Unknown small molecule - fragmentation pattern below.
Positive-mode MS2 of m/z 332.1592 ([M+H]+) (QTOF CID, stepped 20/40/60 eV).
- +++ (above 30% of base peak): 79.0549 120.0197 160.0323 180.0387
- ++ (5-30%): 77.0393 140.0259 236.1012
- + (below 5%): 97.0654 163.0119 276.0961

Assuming [M+H]+, subtracting the adduct gives 332.1592 - 1.0073 = 331.1519 Da for the neutral.
How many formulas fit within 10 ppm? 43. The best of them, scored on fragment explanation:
C10H18FN9O3 +0.8 ppm, 100%
C15H20F3N3O2 +3.5 ppm, 100%
C13H17N9O2 +4.2 ppm, 100%
While C15H20F3N3O2 and C13H17N9O2 explain an equal share of the peaks, the assignment goes to C15H20F3N3O2 (+3.5 ppm, RDBE 6).
Given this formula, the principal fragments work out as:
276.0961 C11H13F3N3O2+, loss of butene (C4H8)
236.1012 C9H13F3N3O+, loss of C6H8O
180.0387 C5H5F3N3O+, loss of C10H16O
160.0323 C5H4F2N3O+, loss of C10H17FO
97.0654 C6H9O+, loss of C9H12F3N3O
The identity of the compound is CC(C)(C)n1ncc(C(=O)NC2C=CC(CO)C2)c1C(F)(F)F, formula C15H20F3N3O2.
